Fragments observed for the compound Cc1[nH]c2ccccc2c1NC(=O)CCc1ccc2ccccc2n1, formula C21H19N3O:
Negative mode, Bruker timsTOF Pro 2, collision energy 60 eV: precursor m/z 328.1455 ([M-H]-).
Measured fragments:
strong (>30%): 102.035 130.065 157.040 143.062
medium (5-30%): 129.058 145.077 156.081 92.051 129.046 130.051 181.052 142.067 155.060 154.066 128.052
weak (<5%): 269.113
CCS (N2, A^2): 181.9
